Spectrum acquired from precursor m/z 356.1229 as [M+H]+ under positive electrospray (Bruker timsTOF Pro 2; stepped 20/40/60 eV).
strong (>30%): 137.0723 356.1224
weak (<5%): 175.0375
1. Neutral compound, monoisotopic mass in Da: 355.1144
2. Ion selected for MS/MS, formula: C16H17F3N3O3+
3. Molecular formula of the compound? C16H16F3N3O3
4. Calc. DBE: 9
5. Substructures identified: amide, benzene ring, pyrazole, trifluoromethyl
6. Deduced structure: C(F)(F)(F)Oc1cccc(CC(=O)NCc2cc3n(n2)CCCO3)c1
